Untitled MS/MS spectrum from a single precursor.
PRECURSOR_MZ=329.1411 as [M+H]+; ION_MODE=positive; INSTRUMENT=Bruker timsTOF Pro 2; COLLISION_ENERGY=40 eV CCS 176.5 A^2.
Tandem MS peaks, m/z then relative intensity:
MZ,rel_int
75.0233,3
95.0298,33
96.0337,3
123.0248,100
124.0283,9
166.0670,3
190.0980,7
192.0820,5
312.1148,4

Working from [M+H]+: M = 329.1411 - 1.0073 = 328.1338 Da.
Mass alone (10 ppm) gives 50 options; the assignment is C17H17FN4O2, error +0.8 ppm, RDBE 11.
How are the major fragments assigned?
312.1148 C17H15FN3O2+, loss of ammonia (H3N)
192.0820 C11H11FNO+, loss of C6H7N3O
190.0980 C10H12N3O+, loss of C7H6FNO
123.0248 C7H4FO+, loss of C10H14N4O
95.0298 C6H4F+, loss of C11H14N4O2
With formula C17H17FN4O2, the structure that explains the spectrum is NC(=O)c1ccc(N2CCN(C(=O)c3cccc(F)c3)CC2)nc1.
